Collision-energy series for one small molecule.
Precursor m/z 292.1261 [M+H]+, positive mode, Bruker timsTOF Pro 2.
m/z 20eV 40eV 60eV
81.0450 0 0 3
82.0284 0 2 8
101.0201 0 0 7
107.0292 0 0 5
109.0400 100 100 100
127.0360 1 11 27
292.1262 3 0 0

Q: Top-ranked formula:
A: C15H15F2N3O
Q: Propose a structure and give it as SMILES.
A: Cn1cc(C(=O)N(Cc2c(F)cccc2F)C2CC2)cn1
Q: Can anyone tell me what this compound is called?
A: N-cyclopropyl-N-[(2,6-difluorophenyl)methyl]-1-methyl-1H-pyrazole-4-carboxamide
